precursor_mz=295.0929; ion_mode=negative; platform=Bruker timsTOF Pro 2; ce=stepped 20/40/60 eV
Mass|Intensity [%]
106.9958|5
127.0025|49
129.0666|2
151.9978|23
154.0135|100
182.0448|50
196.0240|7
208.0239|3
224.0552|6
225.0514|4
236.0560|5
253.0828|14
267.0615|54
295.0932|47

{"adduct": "[M-H]-", "neutral_mass": "296.0995", "formula": "C14H17FN2O2S", "precursor_ion": "C14H16FN2O2S-", "smiles": "c1ccc(F)c2c1C(NC(=O)CCNC(C)=O)CCS2", "name": "3-acetamido-N-(8-fluoro-3,4-dihydro-2H-1-benzothiopyran-4-yl)propanamide"}
